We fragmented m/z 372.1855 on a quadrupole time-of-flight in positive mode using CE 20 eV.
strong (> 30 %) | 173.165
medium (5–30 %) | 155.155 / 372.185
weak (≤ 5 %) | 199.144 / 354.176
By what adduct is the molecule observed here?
[M+H]+
Formula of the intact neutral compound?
C18H27ClFN3O2
Composition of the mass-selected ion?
C18H28ClFN3O2+
Proposed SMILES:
CC(NC(=O)N1CCN(CC(C)(C)O)C(C)C1)c1c(F)cccc1Cl
Proposed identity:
N-[1-(2-chloro-6-fluorophenyl)ethyl]-4-(2-hydroxy-2-methylpropyl)-3-methylpiperazine-1-carboxamide
